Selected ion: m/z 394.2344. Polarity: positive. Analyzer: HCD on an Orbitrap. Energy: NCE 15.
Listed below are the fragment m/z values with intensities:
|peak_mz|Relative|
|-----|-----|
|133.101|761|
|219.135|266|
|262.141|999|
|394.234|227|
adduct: [M+H]+
fragments: 262.141 C11H16N7O+; 219.135 C10H15N6+; 133.101 C10H13+
formula: C21H27N7O
rdbe: 12
groups: urea; benzene ring; piperazine; pyrazole; pyrimidine
smiles: Cc1cc(C)cc(C(C)NC(=O)N2CCN(c3ncnc4c3cnn4C)CC2)c1
